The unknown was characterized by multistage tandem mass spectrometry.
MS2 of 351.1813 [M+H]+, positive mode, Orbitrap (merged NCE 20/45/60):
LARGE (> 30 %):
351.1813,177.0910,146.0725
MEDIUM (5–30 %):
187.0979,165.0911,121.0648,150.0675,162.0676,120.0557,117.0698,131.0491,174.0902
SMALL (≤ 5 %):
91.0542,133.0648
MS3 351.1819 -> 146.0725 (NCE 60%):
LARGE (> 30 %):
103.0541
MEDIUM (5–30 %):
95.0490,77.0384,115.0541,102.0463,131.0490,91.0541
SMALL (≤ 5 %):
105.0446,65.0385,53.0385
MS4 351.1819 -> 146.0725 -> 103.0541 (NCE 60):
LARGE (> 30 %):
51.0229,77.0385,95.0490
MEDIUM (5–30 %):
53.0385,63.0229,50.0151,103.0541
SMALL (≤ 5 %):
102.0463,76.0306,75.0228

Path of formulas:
C20H23N4O2+ -(C10H13N4O)-> C10H10O+ -(C2H3O)-> C8H7+
FORMULA	C20H22N4O2
SMILES	COc1cc2c(cc1OC)CN(c1nccn3nc(C4CC4)cc13)CC2
NAME	2-{2-cyclopropylpyrazolo[1,5-a]pyrazin-4-yl}-6,7-dimethoxy-1,2,3,4-tetrahydroisoquinoline
